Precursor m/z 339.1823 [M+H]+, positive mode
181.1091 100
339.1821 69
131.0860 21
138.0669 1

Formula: C19H22N4O2
Smiles: O=C(C1CCCc2ccccc21)N1CCN(c2ccc(=O)[nH]n2)CC1
Instrument: Bruker timsTOF Pro 2
Collision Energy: 20 eV
Ccs: 178.7
